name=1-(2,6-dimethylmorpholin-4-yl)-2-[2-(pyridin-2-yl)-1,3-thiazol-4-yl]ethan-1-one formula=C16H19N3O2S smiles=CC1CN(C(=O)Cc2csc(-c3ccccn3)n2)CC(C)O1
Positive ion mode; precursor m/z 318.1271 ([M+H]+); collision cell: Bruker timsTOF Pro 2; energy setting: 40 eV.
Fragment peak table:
Major (over 30%): 175.033 [C9H7N2S+] | Moderate (5 to 30%): 98.097 [C6H12N+], 203.028 [C10H7N2OS+], 116.107 [C6H14NO+], 105.045
CCS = 176.9
